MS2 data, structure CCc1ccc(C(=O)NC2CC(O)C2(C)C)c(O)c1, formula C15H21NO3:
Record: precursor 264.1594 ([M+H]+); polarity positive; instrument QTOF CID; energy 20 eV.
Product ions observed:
81.0699	10
98.0967	16
116.1071	9
148.0771	3
149.0601	100
166.0870	52
264.1598	78
CCS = 164.4
